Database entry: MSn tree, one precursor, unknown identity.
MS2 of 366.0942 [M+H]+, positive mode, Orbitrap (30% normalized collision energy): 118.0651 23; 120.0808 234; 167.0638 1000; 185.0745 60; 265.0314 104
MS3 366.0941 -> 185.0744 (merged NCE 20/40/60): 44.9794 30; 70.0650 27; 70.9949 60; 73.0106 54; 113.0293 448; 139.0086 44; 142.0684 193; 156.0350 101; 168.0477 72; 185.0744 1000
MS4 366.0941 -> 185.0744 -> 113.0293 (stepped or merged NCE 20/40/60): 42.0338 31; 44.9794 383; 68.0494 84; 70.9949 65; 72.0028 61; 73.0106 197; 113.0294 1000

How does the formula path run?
C16H20N3O3S2+ -(C8H7NO2S)-> C8H13N2OS+ -(C3H6NO)-> C5H7NS+
Which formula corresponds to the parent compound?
C16H19N3O3S2
Write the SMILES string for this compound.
C(C)Cc1nc(C)c(C(=O)NS(=O)(=O)N2CCc3ccccc32)s1
